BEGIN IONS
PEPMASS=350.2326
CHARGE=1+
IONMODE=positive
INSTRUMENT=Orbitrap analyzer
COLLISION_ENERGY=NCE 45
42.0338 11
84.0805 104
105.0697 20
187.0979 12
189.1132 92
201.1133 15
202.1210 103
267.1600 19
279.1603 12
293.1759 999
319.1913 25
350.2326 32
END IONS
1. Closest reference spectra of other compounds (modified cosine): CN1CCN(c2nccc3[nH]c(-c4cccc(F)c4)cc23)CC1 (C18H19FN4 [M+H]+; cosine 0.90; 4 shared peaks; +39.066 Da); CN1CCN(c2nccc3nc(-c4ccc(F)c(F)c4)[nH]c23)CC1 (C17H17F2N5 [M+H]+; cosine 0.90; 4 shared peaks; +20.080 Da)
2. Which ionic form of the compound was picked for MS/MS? [M+H]+
3. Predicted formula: C21H27N5
4. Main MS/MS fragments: 293.1759 C18H21N4+, 202.1210 C11H14N4+, 189.1132 C10H13N4+, 84.0805 C5H10N+
5. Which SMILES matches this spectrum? C1CN(C)CCN1c1ncnc2c1c(C)c(C)n2CCc1ccccc1
